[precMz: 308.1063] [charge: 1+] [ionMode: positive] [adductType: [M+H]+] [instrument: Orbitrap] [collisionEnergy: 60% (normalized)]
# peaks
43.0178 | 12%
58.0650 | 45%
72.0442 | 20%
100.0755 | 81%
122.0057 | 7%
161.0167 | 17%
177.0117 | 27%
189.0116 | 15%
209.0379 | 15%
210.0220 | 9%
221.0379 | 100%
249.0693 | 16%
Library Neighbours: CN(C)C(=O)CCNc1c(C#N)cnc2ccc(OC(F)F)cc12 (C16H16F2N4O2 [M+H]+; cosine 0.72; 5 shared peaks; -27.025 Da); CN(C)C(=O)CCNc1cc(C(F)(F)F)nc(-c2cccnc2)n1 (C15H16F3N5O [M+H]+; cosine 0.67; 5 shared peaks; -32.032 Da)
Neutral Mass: 307.0991
Formula: C14H17N3O3S
Groups: ester; amide; methoxy; pyridine; thiophene
Smiles: COC(=O)c1cnc(NCCCNC(C)=O)c2ccsc12
